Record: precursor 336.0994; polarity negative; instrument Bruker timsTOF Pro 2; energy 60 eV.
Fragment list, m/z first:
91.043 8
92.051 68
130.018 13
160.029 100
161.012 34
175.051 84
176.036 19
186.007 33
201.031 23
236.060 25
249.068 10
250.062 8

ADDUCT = [M-H]-
CANDIDATE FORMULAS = C11H15N9O2S (-0.8 ppm), C18H15N3O4 (+1.2 ppm), C16H12FN7O (-6.1 ppm), C18H16ClN5 (-8.1 ppm); 69 CHNOPSFCl formulas within 10 ppm
FORMULA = C18H15N3O4
FRAGMENTS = 175.051 C9H7N2O2-; 160.029 C8H4N2O2-; 92.051 C6H6N-
RDBE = 13
SMILES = CC(=O)Nc1cccc(C(=O)Nc2ccc3c(c2)C(=O)N(C)C3=O)c1
